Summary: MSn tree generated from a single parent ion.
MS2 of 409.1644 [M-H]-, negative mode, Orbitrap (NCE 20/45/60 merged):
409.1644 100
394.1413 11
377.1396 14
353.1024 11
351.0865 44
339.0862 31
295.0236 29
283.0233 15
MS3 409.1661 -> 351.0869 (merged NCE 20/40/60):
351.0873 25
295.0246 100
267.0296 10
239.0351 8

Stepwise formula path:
C24H25O6- -(C4H10)-> C20H15O6-
Formula	C24H26O6
Class	Organoheterocyclic compounds / Benzopyrans
Smiles	COc1c(O)cc2oc3cc4c(c(O)c3c(=O)c2c1CC=C(C)C)CCC(C)(C)O4
Name	3-isomangostin
Main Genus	Garcinia
